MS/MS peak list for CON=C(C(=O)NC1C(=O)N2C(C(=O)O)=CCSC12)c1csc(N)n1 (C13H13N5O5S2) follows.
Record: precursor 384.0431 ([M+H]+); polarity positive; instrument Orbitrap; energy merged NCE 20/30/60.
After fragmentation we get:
strong (>30%): 125.0043 [C4H3N3S+] 126.0121 [C4H4N3S+] 227.0059 [C7H7N4OS2+] 241.0392 [C8H9N4O3S+]
medium (5-30%): 144.0228 [C4H6N3OS+] 156.0227 [C5H6N3OS+] 182.0259 183.0337 [C6H7N4OS+] 199.9948 210.0208 258.0241 285.0115 [C9H9N4O3S2+]
